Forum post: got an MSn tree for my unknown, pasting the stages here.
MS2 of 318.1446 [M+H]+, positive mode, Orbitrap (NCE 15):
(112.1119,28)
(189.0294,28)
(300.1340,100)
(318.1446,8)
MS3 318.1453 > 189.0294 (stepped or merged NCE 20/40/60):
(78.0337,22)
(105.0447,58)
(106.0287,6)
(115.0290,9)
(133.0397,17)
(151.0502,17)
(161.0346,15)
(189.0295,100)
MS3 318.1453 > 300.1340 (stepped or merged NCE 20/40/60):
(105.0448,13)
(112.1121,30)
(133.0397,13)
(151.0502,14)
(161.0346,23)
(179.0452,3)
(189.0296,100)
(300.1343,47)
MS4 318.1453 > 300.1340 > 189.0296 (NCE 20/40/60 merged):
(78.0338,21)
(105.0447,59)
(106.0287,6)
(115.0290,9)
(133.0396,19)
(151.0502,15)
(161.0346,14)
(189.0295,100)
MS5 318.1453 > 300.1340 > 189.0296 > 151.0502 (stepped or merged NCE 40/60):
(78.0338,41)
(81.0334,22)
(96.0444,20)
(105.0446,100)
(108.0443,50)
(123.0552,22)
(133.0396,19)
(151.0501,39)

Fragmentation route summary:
C16H20N3O4+ -(C7H15NO)-> C9H5N2O3+
C16H20N3O4+ -(H2O)-> C16H18N3O3+ -(C7H13N)-> C9H5N2O3+
FORMULA	C16H19N3O4
SMILES	CC(C)(O)C1CCCN1C(=O)c1ccc2[nH]c(=O)c(=O)[nH]c2c1
